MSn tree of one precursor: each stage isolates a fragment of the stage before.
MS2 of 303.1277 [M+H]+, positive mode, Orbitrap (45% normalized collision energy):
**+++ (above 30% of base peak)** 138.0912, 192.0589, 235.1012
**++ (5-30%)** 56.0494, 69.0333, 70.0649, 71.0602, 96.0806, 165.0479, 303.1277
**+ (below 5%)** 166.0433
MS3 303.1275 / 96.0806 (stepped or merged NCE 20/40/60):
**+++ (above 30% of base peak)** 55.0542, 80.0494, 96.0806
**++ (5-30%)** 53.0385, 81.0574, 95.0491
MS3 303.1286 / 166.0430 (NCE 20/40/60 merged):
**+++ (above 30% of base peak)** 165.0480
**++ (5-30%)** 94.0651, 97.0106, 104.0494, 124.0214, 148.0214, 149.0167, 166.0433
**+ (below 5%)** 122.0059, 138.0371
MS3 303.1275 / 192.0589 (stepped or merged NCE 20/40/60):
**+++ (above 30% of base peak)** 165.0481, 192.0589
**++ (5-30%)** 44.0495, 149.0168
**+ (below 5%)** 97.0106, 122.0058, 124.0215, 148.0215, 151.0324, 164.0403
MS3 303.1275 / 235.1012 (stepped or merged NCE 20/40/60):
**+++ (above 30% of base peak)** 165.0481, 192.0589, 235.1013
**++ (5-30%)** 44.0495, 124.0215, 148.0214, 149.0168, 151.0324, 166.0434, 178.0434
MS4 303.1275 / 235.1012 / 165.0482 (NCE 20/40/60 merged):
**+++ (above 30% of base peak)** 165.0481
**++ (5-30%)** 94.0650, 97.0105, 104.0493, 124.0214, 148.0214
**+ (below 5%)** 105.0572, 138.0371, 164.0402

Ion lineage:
C15H19N4OS+, minus C9H9N3OS gives C6H10N+
C15H19N4OS+, minus C8H11NO gives C7H8N3S+
C15H19N4OS+, minus C6H9NO gives C9H10N3S+
C15H19N4OS+, minus C4H4O gives C11H15N4S+
Question: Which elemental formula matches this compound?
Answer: C15H18N4OS
Question: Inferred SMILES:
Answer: Cc1csc2c(N3CCN(C(=O)C4CC4)CC3)ncnc12
